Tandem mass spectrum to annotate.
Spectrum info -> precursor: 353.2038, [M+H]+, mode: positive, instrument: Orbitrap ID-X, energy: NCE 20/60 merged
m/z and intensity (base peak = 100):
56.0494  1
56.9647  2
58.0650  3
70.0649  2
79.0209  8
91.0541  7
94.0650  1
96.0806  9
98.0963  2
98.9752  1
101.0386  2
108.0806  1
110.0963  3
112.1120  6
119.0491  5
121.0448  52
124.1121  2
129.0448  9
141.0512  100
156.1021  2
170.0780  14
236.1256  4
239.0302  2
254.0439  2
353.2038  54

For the [M+H]+ case the neutral comes to 353.2038 - 1.0073 = 352.1965 Da.
Candidates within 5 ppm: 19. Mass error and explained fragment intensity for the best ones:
C14H32N4O2S2 -0.4 ppm, 65%
C19H26F2N2O2 +0.8 ppm, 94%
C12H26F2N8S -1.1 ppm, 64%
C13H28N4O7 +2.1 ppm, 62%
Peak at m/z 121.0448: consistent with C8H6F+ from C19H26F2N2O2, impossible for C14H32N4O2S2.
Taking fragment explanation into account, C19H26F2N2O2 ranks highest (+0.8 ppm; RDBE 7).
Key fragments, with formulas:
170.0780 C9H10F2N+, loss of C10H17NO2
141.0512 C8H7F2+, loss of C11H20N2O2
121.0448 C8H6F+, loss of C11H21FN2O2
96.0806 C6H10N+, loss of C13H17F2NO2
91.0541 C7H7+, loss of C12H20F2N2O2; benzyl/tropylium
Product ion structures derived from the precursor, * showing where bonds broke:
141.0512 *CCc1cc(F)ccc1F
What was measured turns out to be CCN1CC2(CCN(CCc3cc(F)ccc3F)CC2)OC(C)C1=O, i.e. C19H26F2N2O2.
